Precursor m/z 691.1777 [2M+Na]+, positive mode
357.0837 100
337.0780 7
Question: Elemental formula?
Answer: C14H14F4N2O3
Question: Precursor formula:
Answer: C28H28F8N4NaO6+
Question: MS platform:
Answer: Bruker timsTOF Pro 2
Question: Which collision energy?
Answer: 60 eV
Question: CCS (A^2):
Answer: 236.9
